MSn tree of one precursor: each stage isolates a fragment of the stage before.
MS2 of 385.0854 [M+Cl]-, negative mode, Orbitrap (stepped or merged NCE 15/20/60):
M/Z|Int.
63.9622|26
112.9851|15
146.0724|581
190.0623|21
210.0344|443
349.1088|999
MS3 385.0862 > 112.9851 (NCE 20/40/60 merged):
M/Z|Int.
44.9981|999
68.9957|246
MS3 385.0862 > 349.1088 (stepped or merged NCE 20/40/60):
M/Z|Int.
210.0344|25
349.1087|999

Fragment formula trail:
C14H18ClN6O3S- -(ClH)-> C14H17N6O3S-
1. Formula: C14H18N6O3S
2. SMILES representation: COCCn1cc(NS(=O)(=O)c2cnc3c(c2)c(C)nn3C)cn1
